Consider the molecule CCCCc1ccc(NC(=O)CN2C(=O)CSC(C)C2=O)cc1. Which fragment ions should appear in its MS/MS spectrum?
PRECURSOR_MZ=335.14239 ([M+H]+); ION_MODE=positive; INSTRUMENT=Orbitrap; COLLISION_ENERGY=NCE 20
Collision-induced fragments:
158.02652 999 C6H8NO2S+
186.02158 949 C7H8NO3S+
130.03169 344 C5H8NOS+
150.12724 179 C10H16N+
176.03725 78
102.03676 36 C4H8NS+
